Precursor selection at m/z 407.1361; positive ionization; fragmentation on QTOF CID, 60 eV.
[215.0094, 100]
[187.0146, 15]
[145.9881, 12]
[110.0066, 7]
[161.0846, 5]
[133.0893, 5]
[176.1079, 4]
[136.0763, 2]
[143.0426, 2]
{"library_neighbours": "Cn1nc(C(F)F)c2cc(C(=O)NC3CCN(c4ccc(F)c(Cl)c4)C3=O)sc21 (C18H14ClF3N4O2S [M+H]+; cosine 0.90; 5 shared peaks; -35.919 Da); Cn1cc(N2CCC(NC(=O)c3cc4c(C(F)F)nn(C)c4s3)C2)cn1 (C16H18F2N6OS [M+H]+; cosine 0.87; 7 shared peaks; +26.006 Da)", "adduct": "[M+H]+", "formula": "C19H20F2N4O2S", "fragments": "215.0094 C8H5F2N2OS+; 187.0146 C7H5F2N2S+", "groups": "amide; methoxy; aniline nitrogen; benzene ring; pyrrolidine; thiophene; pyrazole", "smiles": "COc1cccc(N2CCC(NC(=O)c3cc4c(C(F)F)nn(C)c4s3)C2)c1"}
